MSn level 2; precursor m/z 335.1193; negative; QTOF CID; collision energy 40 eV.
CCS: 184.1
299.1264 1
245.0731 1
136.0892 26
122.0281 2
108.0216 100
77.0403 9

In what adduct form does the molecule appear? [M-H]-. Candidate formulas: C10H15F3N8O2 (-1.3 ppm), C15H20N4O3S (+2.9 ppm), C22H21ClO (-4.5 ppm), C12H22ClFN6S (-10.0 ppm); 63 CHNOPSFCl formulas within 10 ppm. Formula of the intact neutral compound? C15H20N4O3S. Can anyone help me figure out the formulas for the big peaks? 136.0892 C7H10N3-; 77.0403 C6H5-. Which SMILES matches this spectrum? COc1ccccc1S(=O)(=O)N1CCC(c2n[nH]c(C)n2)CC1.
